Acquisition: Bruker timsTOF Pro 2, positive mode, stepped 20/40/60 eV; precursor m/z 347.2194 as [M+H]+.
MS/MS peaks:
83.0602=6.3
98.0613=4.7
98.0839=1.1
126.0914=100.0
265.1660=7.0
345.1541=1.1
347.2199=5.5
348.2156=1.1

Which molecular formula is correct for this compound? C17H26N6O2
Resolved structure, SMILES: C1COC(CNC(=O)Cc2ccnn2C)C(c2nccn2C)N1CC
